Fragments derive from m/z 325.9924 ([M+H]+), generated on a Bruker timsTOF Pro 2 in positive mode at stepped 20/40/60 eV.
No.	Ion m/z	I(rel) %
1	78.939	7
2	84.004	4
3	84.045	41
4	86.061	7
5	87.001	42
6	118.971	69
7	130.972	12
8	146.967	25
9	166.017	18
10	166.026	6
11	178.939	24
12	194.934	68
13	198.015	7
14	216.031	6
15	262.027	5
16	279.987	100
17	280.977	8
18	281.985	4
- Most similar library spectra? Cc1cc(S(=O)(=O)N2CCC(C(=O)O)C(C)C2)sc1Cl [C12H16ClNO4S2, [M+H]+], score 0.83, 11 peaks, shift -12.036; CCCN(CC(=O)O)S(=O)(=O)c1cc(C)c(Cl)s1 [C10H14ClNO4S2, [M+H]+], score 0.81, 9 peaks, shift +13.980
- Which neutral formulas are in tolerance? C10H3F4NO7 (+1.7 ppm), C10H12ClNO5S2 (+1.8 ppm), C11H8ClN5OS2 (-2.3 ppm), C12H6ClFN3O3P (+9.8 ppm); 79 CHNOPSFCl formulas within 10 ppm
- Assigned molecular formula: C10H12ClNO5S2
- Give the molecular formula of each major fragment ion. 279.987 C9H11ClNO3S2+; 194.934 C5H4ClO2S2+; 178.939 C5H4ClOS2+; 118.971 C4H4ClS+; 84.045 C4H6NO+
- Notes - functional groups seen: carboxylic acid, sulfonamide, morpholine, thiophene, aryl chloride
- Resolved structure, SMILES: Cc1cc(S(=O)(=O)N2CCOC(C(=O)O)C2)sc1Cl
- Name: 4-[(5-chloro-4-methylthiophen-2-yl)sulfonyl]morpholine-2-carboxylic acid
